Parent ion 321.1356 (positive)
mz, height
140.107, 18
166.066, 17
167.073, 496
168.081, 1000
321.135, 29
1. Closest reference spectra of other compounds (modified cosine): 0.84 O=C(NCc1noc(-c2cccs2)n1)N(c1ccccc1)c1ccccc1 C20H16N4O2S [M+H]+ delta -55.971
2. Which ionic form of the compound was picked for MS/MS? [M+H]+
3. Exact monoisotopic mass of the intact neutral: 320.1273
4. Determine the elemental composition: C18H16N4O2
5. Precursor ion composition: C18H17N4O2+
6. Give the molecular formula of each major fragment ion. 168.081 C12H10N+; 167.073 C12H9N+
7. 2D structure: Cn1nc(C(=O)NC(c2ccccc2)c2ccccn2)ccc1=O
8. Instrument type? Bruker timsTOF Pro 2
9. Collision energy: 20/40/60 eV combined
10. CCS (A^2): 178.6
